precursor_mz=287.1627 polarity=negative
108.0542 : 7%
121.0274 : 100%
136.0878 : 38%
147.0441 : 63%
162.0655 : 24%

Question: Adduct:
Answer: [M-H]-
Question: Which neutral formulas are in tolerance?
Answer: C14H20N6O (+0.4 ppm), C18H24O3 (-8.9 ppm), C14H25FN2OS (+9.8 ppm); 15 CHNOPSFCl formulas within 10 ppm
Question: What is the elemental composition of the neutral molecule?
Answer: C14H20N6O
Question: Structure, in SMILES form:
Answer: c1(NC(=O)Nc2ccn(C(C)C)n2)cc(C2CC2C)n[nH]1
Question: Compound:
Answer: 1-[3-(2-methylcyclopropyl)-1H-pyrazol-5-yl]-3-[1-(propan-2-yl)-1H-pyrazol-3-yl]urea
Question: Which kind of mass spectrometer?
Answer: Bruker timsTOF Pro 2
Question: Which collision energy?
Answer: 60 eV
Question: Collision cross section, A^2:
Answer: 182.5
